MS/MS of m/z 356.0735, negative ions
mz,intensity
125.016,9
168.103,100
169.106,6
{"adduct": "[M-H]-", "neutral_mass": "357.0802", "formula": "C16H20ClNO4S", "fragments": "168.103 C9H14NO2-, 125.016 C7H6Cl-", "smiles": "O=C(O)C1CC2CCCCC2N1S(=O)(=O)Cc1ccccc1Cl", "name": "1-[(2-chlorophenyl)methanesulfonyl]-octahydro-1H-indole-2-carboxylic acid", "instrument": "Bruker timsTOF Pro 2", "collision_energy": "40 eV", "ccs": "176.8"}
